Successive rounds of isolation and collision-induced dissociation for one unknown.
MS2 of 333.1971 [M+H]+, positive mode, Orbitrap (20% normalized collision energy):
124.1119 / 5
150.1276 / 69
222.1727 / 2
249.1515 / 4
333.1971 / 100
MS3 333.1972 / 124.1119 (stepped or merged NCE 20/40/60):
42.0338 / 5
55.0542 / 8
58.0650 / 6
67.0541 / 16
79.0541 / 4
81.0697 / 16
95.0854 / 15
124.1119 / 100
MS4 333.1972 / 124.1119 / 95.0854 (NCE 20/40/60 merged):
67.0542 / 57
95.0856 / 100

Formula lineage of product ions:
C19H26FN2O2+, minus C11H12FNO2 gives C8H14N+, minus CH3N gives C7H11+
FORMULA	C19H25FN2O2
SMILES	CC(Oc1ccccc1F)C(=O)N1CC(N2CC3CCCC3C2)C1
